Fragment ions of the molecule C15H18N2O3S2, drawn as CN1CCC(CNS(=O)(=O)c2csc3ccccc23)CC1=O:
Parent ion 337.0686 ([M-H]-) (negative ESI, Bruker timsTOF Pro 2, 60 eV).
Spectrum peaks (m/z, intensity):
FAINT: m/z 64.9702; 149.0065
MODERATE: m/z 77.9656; 135.0281; 147.0151; 148.0227; 211.9845
INTENSE: m/z 133.0121
Ion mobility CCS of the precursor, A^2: 177.7
